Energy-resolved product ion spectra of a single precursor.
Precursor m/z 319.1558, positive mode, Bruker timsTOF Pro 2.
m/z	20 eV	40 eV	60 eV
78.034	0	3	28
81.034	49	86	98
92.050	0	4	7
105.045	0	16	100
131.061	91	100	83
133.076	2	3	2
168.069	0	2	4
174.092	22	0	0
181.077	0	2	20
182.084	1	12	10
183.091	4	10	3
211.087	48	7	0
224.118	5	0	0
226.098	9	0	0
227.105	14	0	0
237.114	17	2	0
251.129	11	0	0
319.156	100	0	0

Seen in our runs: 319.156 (C19H19N4O+) tops the low-energy scan, 105.045 (C6H5N2+) tops the high-energy scan.
- Adduct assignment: [M+H]+
- What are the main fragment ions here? 251.129 C15H15N4+, 237.114 C14H13N4+, 227.105 C13H13N3O+, 211.087 C13H11N2O+, 182.084 C12H10N2+, 181.077 C12H9N2+, 131.061 C8H7N2+, 105.045 C6H5N2+
- Formula: C19H18N4O
- Structure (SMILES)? c1cncc(CN(Cc2cn3ccccc3n2)Cc2ccco2)c1
